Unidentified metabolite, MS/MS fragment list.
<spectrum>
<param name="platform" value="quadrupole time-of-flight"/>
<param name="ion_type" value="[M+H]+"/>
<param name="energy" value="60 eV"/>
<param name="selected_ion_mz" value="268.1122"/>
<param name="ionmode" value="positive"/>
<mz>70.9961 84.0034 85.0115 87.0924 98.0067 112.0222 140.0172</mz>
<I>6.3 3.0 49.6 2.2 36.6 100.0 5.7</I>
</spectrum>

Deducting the [M+H]+ adduct from the precursor gives 268.1122 - 1.0073 = 267.1049 Da.
Of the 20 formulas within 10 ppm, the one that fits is C12H17N3O2S (+2.9 ppm, RDBE 6).
My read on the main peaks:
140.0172 C6H6NOS+, loss of C6H12N2O
112.0222 C5H6NS+, loss of C7H12N2O2
98.0067 C4H4NS+, loss of C8H14N2O2
So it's CC(=O)N1CCN(C(=O)CCc2cscn2)CC1, which fits C12H17N3O2S.
